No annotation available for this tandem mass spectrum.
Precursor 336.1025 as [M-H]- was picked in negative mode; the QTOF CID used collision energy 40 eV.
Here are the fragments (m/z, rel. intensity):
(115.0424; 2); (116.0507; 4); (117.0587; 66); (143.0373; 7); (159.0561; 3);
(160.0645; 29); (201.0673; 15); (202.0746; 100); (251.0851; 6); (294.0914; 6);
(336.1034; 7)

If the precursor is [M-H]-, then M = 336.1025 + 1.0073 = 337.1098 Da.
Mass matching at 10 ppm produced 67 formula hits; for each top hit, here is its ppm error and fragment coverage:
C13H13F2N7O2 -0.3 ppm, 100%
C15H19N3O4S +0.4 ppm, 100%
C14H17FN5O2P -1.8 ppm, 100%
C13H21FNO6P +2.1 ppm, 100%
C16H12FN7O +3.1 ppm, 100%
Fragment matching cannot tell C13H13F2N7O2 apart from C15H19N3O4S; the correct formula is C15H19N3O4S (+0.4 ppm, RDBE 8).
Assign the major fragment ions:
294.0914 C13H16N3O3S-, loss of C2H2O
202.0746 C11H10N2O2-, loss of C4H8NO2S
201.0673 C11H9N2O2-, loss of C4H9NO2S
160.0645 C9H8N2O-, loss of C6H10NO3S
117.0587 C8H7N-, loss of C7H11N2O4S
Each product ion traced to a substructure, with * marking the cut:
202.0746 *Nc1ccc(C2CC(=O)NC(=O)C2)cc1
201.0673 *Nc1ccc(C2CC(=O)NC(=O)C2)cc1
So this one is N-[4-(2,6-dioxopiperidin-4-yl)phenyl]pyrrolidine-1-sulfonamide, C15H19N3O4S, with SMILES O=C1CC(c2ccc(NS(=O)(=O)N3CCCC3)cc2)CC(=O)N1.
